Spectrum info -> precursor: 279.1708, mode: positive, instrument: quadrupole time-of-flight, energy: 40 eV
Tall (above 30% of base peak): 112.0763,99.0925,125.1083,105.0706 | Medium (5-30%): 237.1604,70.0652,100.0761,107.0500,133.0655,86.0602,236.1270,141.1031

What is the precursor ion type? [M+H]+
From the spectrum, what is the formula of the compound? C15H22N2O3
Sum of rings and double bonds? 6
Translate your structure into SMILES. CC(=O)N1CCN(CC(O)COc2ccccc2)CC1
